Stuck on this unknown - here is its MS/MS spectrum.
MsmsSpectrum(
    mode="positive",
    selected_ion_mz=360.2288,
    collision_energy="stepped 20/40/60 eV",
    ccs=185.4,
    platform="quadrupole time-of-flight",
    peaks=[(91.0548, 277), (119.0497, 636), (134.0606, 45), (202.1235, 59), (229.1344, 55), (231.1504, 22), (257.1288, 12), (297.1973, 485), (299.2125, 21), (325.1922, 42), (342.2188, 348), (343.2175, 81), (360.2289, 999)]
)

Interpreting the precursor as [M+H]+ gives M = 360.2288 - 1.0073, i.e. 359.2215 Da.
Of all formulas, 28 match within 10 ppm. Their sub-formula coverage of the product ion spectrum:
C13H29N9OS -0.2 ppm, 65%
C20H29N3O3 +1.8 ppm, 94%
C15H27F2N7O -8.3 ppm, 70%
Consensus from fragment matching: C20H29N3O3 (+1.8 ppm error, RDBE 8).
The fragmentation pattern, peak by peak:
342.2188 C20H28N3O2+, loss of water (H2O)
297.1973 C19H25N2O+, loss of CH5NO2
229.1344 C14H17N2O+, loss of C6H13NO2
202.1235 C13H16NO+, loss of C7H14N2O2
134.0606 C8H8NO+, loss of C12H22N2O2
119.0497 C8H7O+, loss of C12H23N3O2
91.0548 C7H7+, loss of C13H23N3O3; benzyl/tropylium
Fragment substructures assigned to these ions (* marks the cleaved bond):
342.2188 *C1(CC(N)=O)CCCN(Cc2cccc(C(=O)N3CCCCC3)c2)C1
297.1973 *CC1(*)CCCN(Cc2cccc(C(=O)N3CCCCC3)c2)C1
202.1235 *Cc1cccc(C(=O)N2CCCCC2)c1
119.0497 *Cc1cccc(C(*)=O)c1
Conclusion: 2-(3-hydroxy-1-{[3-(piperidine-1-carbonyl)phenyl]methyl}piperidin-3-yl)acetamide, C20H29N3O3, NC(=O)CC1(O)CCCN(Cc2cccc(C(=O)N3CCCCC3)c2)C1.
